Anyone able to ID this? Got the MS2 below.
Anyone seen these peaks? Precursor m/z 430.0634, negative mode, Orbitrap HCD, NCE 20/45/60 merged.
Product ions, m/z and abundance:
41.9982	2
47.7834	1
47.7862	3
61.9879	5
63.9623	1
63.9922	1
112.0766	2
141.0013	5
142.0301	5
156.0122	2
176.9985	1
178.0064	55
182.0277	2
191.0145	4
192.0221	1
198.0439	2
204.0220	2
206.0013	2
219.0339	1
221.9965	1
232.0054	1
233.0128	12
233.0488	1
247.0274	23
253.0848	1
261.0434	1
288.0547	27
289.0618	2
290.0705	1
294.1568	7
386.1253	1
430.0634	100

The [M-H]- assignment implies a neutral mass of 430.0634 + 1.0073 = 431.0707 Da.
Got 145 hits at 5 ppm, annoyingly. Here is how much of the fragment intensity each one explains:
C20H18ClN3O4S +0.1 ppm, 93%
C19H18N3O5PS +0.5 ppm, 93%
C10H16ClF2N9O4S +1.0 ppm, 93%
C15H15F2N5O6S -1.0 ppm, 93%
C12H18N9O3PS2 -1.1 ppm, 93%
C19H18N3O5PS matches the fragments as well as C20H18ClN3O4S; still, the formula is C20H18ClN3O4S (+0.1 ppm, RDBE 13).
Interpreting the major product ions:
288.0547 C14H11ClN3O2-, loss of C6H6O2S
247.0274 C12H8ClN2O2-, loss of C8H9NO2S
233.0128 C11H6ClN2O2-, loss of C9H11NO2S
178.0064 C9H5ClNO-, loss of C11H12N2O3S
142.0301 C9H4NO-, loss of C11H13ClN2O3S
Matched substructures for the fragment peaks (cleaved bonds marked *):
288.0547 *N1CCN(C(=O)c2cc(=O)[nH]c3ccc(Cl)cc23)CC1
178.0064 *c1cc(=O)[nH]c2ccc(Cl)cc12
142.0301 *c1ccc2[nH]c(=O)cc(*)c2c1
Annotation: O=C(c1cc(=O)[nH]c2ccc(Cl)cc12)N1CCN(S(=O)(=O)c2ccccc2)CC1, C20H18ClN3O4S
